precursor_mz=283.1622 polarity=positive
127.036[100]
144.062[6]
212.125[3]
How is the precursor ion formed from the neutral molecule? [M+H]+
Neutral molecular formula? C15H20F2N2O
Major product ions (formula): 212.125 C12H16F2N+, 144.062 C7H8F2N+, 127.036 C7H5F2+
Putative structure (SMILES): CNCC(=O)N(Cc1cc(F)ccc1F)C1CCCC1
Instrument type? Bruker timsTOF Pro 2
CE: 40 eV
Collision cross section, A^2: 168.9
